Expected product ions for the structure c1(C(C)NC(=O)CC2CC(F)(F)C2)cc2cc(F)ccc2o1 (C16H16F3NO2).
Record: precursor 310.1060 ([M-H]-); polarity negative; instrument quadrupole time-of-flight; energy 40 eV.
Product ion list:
178.0665[61%] 146.0615[15%](C9H8NO-) 137.0455[10%] 137.0412[59%](C8H6FO-) 135.0253[100%](C8H4FO-) 131.0387[4%] 115.0196[5%] 65.0398[10%](C5H5-)
CCS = 173.2
